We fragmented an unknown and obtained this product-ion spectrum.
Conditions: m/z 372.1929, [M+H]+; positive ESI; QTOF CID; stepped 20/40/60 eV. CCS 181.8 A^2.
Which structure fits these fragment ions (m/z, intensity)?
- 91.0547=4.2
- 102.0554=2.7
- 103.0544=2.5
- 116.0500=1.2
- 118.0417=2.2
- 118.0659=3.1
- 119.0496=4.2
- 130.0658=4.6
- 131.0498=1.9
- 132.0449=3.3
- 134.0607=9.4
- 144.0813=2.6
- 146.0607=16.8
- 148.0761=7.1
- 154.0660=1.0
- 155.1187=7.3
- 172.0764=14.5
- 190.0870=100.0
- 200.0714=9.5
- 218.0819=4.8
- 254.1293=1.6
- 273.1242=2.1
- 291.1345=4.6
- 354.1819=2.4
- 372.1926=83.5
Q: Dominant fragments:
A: 190.0870 C11H12NO2+, 172.0764 C11H10NO+, 146.0607 C9H8NO+
Q: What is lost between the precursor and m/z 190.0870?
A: C9H14N2O2
Q: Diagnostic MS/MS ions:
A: 91.0547 = benzyl/tropylium
Q: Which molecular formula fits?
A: C20H25N3O4
Q: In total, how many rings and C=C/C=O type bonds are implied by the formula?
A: 10
Q: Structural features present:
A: amide; lactam; alcohol; benzene ring
Q: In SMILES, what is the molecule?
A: CC(O)(CN1Cc2ccccc2C1=O)C(=O)N1CC(NC(=O)C2CCC2)C1
Q: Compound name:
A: N-{1-[2-hydroxy-2-methyl-3-(1-oxo-2,3-dihydro-1H-isoindol-2-yl)propanoyl]azetidin-3-yl}cyclobutanecarboxamide
